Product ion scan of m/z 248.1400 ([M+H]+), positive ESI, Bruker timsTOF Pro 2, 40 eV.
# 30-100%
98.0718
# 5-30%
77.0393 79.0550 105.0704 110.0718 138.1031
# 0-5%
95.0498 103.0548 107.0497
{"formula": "C13H17N3O2", "smiles": "Cc1nc(C)n(CC(O)COc2ccccc2)n1"}
